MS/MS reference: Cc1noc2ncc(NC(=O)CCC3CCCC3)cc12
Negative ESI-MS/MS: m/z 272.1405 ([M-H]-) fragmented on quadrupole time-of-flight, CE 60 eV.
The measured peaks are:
77.0144,6
105.0086,8
131.0110,5
132.0201,16 (C6H2N3O-)
133.0278,9
145.0404,3
160.0153,100 (C7H2N3O2-)
